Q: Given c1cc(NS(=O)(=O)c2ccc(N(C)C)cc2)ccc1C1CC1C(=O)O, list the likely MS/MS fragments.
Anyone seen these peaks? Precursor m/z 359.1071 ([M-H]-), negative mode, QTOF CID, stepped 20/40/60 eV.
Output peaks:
120.0824, 5.9
130.0659, 3.8
131.0738, 4.2
132.0823, 6.1
168.0134, 4.0
170.0286, 11.7
184.0440, 42.5
235.1244, 7.8
274.0778, 5.4
299.0865, 33.8
315.1181, 31.8
359.1080, 100.0
Ion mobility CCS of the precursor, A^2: 194.8
